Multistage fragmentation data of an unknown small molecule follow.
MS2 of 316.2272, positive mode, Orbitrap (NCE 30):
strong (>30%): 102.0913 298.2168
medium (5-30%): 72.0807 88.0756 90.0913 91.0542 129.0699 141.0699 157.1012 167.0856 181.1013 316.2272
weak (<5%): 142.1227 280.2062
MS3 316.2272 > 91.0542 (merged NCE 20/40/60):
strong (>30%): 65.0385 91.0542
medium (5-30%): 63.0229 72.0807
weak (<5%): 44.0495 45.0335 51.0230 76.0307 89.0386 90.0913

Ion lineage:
C20H30NO2+ -(C13H23NO2)-> C7H7+
Adduct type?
[M+H]+
What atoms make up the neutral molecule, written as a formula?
C20H29NO2
Predicted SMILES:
CCN(CC#CCC(O)(c1ccccc1)C1CCCC1)CCO
